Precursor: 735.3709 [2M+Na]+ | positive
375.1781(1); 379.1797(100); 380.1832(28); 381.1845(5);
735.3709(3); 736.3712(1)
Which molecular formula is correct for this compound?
C21H25FN2O2
MS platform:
Bruker timsTOF Pro 2
Which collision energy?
20/40/60 eV combined
CCS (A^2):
269.2
